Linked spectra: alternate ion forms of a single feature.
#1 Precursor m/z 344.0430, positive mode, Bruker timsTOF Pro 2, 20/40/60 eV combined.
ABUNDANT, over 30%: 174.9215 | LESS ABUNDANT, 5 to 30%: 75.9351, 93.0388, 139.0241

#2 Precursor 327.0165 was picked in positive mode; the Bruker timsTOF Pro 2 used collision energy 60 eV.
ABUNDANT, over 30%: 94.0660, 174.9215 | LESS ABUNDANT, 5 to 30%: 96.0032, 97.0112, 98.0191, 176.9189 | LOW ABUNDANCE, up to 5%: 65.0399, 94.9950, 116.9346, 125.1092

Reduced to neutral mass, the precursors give 326.0092 from 344.0430 as [M+NH4]+; 326.0092 from 327.0165 as [M+H]+.
1. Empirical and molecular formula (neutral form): C13H15BrN2OS
2. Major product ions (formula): from the [M+H]+ precursor, 174.9215 C5H4BrS+; 98.0191 C5H6S+; 97.0112 C5H5S+; 96.0032 C5H4S+; 94.0660 C6H8N+
3. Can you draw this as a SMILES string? CN(C(=O)Cc1cscc1Br)C1CCCC1C#N
